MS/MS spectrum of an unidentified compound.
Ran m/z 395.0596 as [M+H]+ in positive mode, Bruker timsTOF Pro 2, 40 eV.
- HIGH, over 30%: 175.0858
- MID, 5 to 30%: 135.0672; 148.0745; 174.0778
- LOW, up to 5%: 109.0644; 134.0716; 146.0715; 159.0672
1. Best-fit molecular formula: C14H14N6O4S2
2. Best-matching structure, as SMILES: Cc1ccc(-n2nccc2NS(=O)(=O)c2cccc(S(N)(=O)=O)c2)nn1
3. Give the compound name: N1-[1-(6-methylpyridazin-3-yl)-1H-pyrazol-5-yl]benzene-1,3-disulfonamide
